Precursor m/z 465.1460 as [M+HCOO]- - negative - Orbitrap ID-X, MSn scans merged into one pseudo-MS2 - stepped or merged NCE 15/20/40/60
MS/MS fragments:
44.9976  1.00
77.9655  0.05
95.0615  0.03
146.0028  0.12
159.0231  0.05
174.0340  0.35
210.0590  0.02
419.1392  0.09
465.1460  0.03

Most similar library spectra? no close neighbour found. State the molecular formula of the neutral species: C19H24N4O5S. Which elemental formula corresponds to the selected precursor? C20H25N4O7S-. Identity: N-[(2H-1,3-BENZODIOXOL-5-YL)METHYL]-1-[(1-ETHYL-1H-IMIDAZOL-4-YL)SULFONYL]PIPERIDINE-4-CARBOXAMIDE. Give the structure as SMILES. CCn1cnc(S(=O)(=O)N2CCC(C(=O)NCc3ccc4c(c3)OCO4)CC2)c1.
